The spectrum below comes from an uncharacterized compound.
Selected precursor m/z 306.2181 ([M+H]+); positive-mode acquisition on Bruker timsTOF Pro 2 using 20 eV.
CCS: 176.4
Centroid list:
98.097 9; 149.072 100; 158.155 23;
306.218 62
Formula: C17H27N3O2
Smiles: CCCOC1CCCN(C(=O)Nc2ccc(C)nc2C)CC1
